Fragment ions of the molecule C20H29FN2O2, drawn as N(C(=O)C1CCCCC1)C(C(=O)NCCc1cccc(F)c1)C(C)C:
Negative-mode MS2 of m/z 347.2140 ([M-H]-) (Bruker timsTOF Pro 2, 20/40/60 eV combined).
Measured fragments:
347.2145 51 C20H28FN2O2-
237.1394 3 C16H17N2-
225.1608 100 C12H21N2O2-
207.1491 2 C12H19N2O-
115.0878 8 C5H11N2O-
109.0465 26 C7H6F-
Ion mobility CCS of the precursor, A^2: 190.3
